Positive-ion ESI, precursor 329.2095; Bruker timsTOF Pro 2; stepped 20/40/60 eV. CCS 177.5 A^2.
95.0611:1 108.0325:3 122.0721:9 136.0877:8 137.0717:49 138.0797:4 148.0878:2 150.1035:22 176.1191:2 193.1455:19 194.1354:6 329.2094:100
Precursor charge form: [M+H]+. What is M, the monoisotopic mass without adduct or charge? 328.2012. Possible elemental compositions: C17H24N6O (+3.2 ppm), C17H32N2S2 (+4.7 ppm), C21H28O3 (-4.9 ppm), C12H24F4N6 (+7.2 ppm); 24 CHNOPSFCl formulas within 10 ppm. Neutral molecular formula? C17H24N6O. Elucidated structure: CCCc1cc(C(=O)N2CCCN(c3ccc(C)nn3)CC2)[nH]n1.
